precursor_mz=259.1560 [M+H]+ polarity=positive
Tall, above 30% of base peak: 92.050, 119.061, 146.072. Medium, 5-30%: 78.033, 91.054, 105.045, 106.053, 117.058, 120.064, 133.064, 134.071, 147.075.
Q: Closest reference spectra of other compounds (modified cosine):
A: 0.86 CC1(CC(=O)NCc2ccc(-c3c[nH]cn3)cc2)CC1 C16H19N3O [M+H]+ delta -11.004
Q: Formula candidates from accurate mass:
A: C14H18N4O (+2.6 ppm), C12H23N2O2P (-3.8 ppm), C9H18F4N4 (+7.6 ppm), C13H22O5 (+7.7 ppm); 10 CHNOPSFCl formulas within 10 ppm
Q: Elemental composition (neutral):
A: C14H18N4O
Q: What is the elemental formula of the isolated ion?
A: C14H19N4O+
Q: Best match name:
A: N-(cyclobutylmethyl)-2-[4-(1H-pyrrol-1-yl)-1H-pyrazol-1-yl]acetamide
Q: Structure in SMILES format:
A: O=C(Cn1cc(-n2cccc2)cn1)NCC1CCC1
Q: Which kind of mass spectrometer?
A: Bruker timsTOF Pro 2
Q: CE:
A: 40 eV
Q: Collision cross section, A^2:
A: 168.4
